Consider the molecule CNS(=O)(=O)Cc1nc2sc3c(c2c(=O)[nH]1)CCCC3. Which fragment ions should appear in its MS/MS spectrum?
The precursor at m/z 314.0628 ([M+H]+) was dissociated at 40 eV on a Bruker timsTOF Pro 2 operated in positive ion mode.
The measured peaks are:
30-100%: 177.049; 219.060
5-30%: 176.053; 192.049; 202.034
0-5%: 118.063; 133.011; 143.062; 144.068; 160.023; 174.037; 178.031
